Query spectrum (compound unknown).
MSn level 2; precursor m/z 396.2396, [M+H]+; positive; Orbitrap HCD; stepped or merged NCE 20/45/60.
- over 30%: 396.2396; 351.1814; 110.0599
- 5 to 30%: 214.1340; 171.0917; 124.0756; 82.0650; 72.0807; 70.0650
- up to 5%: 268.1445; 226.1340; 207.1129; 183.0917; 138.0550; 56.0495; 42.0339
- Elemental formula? C22H29N5O2
- Elucidated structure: CN(C)CCN1CC(C(=O)N2CCN(c3ccnc4ccccc34)CC2)CC1=O
